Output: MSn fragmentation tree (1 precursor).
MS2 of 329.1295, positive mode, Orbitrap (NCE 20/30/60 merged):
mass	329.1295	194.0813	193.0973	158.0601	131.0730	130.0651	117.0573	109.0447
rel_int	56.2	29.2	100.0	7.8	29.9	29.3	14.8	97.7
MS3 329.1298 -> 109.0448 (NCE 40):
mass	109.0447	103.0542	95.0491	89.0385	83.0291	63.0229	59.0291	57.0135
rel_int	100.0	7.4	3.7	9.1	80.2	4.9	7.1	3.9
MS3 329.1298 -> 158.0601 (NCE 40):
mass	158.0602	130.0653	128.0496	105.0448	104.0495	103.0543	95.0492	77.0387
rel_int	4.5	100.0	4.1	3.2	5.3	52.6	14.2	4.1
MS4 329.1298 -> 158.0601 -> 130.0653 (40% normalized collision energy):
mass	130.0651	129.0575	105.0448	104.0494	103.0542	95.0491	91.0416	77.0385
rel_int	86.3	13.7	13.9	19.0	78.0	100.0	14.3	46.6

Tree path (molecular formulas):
C18H18FN2O3+ -(C11H12N2O3)-> C7H6F+
C18H18FN2O3+ -(C8H10FNO2)-> C10H8NO+ -(CO)-> C9H8N+
{"adduct": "[M+H]+", "formula": "C18H17FN2O3", "smiles": "O=C(Cc1ccc(F)cc1)NCc1ccc(C(=O)O)c(C2CC2)n1"}
